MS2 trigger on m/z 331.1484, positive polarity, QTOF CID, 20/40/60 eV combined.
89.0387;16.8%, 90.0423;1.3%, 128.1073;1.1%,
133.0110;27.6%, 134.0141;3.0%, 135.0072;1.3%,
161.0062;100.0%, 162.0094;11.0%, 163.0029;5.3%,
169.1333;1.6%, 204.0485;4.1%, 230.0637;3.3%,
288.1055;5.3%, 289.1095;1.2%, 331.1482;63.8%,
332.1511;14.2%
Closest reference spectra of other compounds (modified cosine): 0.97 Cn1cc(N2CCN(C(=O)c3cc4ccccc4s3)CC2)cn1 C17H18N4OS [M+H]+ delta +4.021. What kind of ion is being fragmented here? [M+H]+. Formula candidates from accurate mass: C12H21F3N2O5 (+2.6 ppm), C18H22N2O2S (+2.8 ppm), C14H28ClFO3S (-6.2 ppm), C11H25ClFN4O2P (+7.1 ppm), C12H27ClN2O4S (+9.4 ppm); 59 CHNOPSFCl formulas within 10 ppm. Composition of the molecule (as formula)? C18H22N2O2S. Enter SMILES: O=C(c1cc2ccccc2s1)N1CCN(CC2CCCO2)CC1. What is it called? 1-(1-benzothiophene-2-carbonyl)-4-[(oxolan-2-yl)methyl]piperazine.
